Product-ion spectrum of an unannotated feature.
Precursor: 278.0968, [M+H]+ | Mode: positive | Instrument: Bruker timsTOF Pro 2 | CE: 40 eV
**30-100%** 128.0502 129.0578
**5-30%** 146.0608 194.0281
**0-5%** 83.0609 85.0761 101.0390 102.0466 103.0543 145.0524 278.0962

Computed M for [M+H]+: 278.0968 - 1.0073 = 277.0895
Mass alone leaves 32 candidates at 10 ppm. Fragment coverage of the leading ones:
C8H10F3N7O -1.3 ppm, 96%
C18H12FNO -2.8 ppm, 93%
C11H9F2N7 +2.8 ppm, 94%
C13H15N3O2S +3.7 ppm, 100%
C6H15F3N5O2P -7.3 ppm, 95%
Fragment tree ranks C13H15N3O2S first (+3.7 ppm, RDBE 8).
Fragment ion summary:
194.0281 C9H8NO2S+, loss of C4H8N2
129.0578 C9H7N+, loss of C4H9N2O2S
128.0502 C9H6N+, loss of C4H10N2O2S
83.0609 C4H7N2+, loss of C9H9NO2S
Possible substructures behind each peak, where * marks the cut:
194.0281 *S(=O)(=O)c1cccc2ncccc12
129.0578 *c1cccc2ncccc12
128.0502 *c1cccc2ncccc12
83.0609 *N1CCC(N)C1
Verdict: (3S)-1-(quinoline-5-sulfonyl)pyrrolidin-3-amine, formula C13H15N3O2S, SMILES NC1CCN(S(=O)(=O)c2cccc3ncccc23)C1.
A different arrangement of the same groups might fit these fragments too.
